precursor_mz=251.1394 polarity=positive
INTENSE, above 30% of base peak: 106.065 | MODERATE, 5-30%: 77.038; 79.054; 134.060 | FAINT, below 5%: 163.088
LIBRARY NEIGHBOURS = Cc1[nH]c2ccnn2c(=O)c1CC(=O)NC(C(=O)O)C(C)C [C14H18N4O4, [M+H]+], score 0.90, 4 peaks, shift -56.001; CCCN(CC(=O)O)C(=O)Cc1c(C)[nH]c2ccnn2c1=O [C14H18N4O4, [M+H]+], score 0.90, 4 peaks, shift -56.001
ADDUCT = [M+H]+
CANDIDATE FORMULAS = C13H18N2O3 (+1.5 ppm), C11H23O4P (-5.1 ppm), C7H19N6O2P (+5.6 ppm), C12H23ClO3 (-5.8 ppm), C13H18F4 (-9.4 ppm); 10 CHNOPSFCl formulas within 10 ppm
FORMULA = C13H18N2O3
SMILES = CCc1ccnc(C(=O)N(CC(=O)O)C(C)C)c1
NAME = 2-[1-(4-ethylpyridin-2-yl)-N-(propan-2-yl)formamido]acetic acid
INSTRUMENT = Bruker timsTOF Pro 2
COLLISION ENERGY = 40 eV
CCS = 157.1
